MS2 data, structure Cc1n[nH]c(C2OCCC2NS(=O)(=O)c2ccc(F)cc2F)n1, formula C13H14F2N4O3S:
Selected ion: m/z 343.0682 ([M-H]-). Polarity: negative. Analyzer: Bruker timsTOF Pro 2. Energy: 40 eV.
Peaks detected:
|mass|norm. int.|ion|
|:-:|:-:|:-:|
|110.037|100||
|113.020|75|C6H3F2-|
|323.063|34|C13H12FN4O3S-|
|171.988|32|C6H3FNO2S-|
|214.010|31||
|135.036|30||
|158.992|30|C6H4FO2S-|
|82.041|27|C3H4N3-|
CCS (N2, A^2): 170.6
